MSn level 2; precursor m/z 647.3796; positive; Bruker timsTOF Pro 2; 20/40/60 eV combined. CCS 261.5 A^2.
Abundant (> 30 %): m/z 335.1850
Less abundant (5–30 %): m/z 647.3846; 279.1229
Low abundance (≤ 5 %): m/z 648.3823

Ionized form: [2M+Na]+. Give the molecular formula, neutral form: C18H24N4O. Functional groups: amide, pyridine, pyrrolidine, pyrazole. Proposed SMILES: Cc1cc(C(=O)N2CCCC2c2ccccn2)nn1C(C)(C)C.
